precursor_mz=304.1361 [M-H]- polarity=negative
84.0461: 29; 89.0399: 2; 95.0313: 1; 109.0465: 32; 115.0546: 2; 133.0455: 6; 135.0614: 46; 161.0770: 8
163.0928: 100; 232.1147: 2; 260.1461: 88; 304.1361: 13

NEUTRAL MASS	305.1427
FORMULA	C17H20FNO3
SMILES	Fc1cccc(CC2CCN(C(=O)C3(C(=O)O)CC3)CC2)c1
INSTRUMENT	Bruker timsTOF Pro 2
COLLISION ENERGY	stepped 20/40/60 eV
CCS	179.3
